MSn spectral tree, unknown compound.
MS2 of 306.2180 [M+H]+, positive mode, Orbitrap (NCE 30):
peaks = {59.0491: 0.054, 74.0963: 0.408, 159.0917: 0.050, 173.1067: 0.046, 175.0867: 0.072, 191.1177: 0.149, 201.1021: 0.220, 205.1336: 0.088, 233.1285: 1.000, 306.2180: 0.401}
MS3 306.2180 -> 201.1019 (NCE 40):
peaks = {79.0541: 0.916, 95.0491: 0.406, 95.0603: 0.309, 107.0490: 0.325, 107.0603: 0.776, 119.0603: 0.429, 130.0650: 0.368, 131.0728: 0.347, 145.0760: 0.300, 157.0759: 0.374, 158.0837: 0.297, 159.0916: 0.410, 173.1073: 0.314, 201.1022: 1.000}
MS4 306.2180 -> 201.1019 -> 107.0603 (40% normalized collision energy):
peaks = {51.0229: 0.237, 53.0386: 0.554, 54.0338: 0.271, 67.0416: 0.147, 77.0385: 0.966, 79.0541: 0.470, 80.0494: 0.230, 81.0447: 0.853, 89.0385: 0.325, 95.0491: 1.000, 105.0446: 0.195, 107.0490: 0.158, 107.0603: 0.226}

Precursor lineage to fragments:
C17H28N3O2+ -(C5H15NO)-> C12H13N2O+ -(C6H6O)-> C6H7N2+
formula	C17H27N3O2
smiles	CCN(CC)C(=O)C1C2CCC1(c1ccnn1CCOC)C2
name	N,N-diethyl-1-[1-(2-methoxyethyl)-1H-pyrazol-5-yl]bicyclo[2.1.1]hexane-5-carboxamide
